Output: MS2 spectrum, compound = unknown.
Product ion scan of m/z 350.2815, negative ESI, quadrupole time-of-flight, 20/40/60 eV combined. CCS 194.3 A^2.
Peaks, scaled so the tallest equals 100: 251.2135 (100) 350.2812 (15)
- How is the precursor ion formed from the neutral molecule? [M-H]-
- Formula: C20H37N3O2
- Top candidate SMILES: CC(C)CNC(=O)N1CCCC(CC(=O)NC2CCCCCCC2)C1
